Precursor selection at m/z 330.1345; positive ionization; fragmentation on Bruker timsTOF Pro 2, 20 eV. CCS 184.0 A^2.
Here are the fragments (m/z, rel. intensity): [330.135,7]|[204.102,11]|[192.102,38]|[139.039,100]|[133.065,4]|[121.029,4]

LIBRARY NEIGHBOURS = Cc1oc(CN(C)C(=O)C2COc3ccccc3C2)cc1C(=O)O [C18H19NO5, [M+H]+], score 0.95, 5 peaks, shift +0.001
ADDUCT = [M+H]+
NEUTRAL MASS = 329.1263
FORMULA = C18H19NO5
PRECURSOR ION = C18H20NO5+
GROUPS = carboxylic acid, amide, benzene ring, furan
SMILES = Cc1oc(CN(C)C(=O)Cc2ccc3c(c2)CCO3)cc1C(=O)O
NAME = 5-{[2-(2,3-dihydro-1-benzofuran-5-yl)-N-methylacetamido]methyl}-2-methylfuran-3-carboxylic acid
